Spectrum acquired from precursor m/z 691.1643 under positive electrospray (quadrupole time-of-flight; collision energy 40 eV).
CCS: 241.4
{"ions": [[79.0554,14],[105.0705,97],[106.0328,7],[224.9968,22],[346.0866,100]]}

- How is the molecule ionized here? [2M+H]+
- Elemental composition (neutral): C16H15N3O4S
- Degree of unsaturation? 11
- Substructures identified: sulfonamide, benzene ring, pyrimidine
- Which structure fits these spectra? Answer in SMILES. C(NS(=O)(=O)c1ccc2[nH]c(=O)[nH]c(=O)c2c1)c1cccc(C)c1
